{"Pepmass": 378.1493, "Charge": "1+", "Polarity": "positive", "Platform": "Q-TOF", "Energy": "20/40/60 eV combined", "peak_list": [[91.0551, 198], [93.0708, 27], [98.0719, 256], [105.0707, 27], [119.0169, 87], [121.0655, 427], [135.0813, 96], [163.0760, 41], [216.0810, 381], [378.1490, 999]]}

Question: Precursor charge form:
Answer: [M+H]+
Question: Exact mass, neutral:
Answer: 377.1409
Question: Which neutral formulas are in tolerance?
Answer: C15H21F6NO3 (-1.4 ppm), C18H23N3O4S (+2.9 ppm), C15H21F2N3O6 (+5.8 ppm); 98 CHNOPSFCl formulas within 10 ppm
Question: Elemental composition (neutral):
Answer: C18H23N3O4S
Question: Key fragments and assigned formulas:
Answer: 135.0813 C9H11O+; 121.0655 C8H9O+; 119.0169 C4H7O2S+; 98.0719 C4H8N3+; 91.0551 C7H7+
Question: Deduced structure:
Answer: COc1ccccc1CCC(=O)Nc1cc(C)nn1C1CCS(=O)(=O)C1
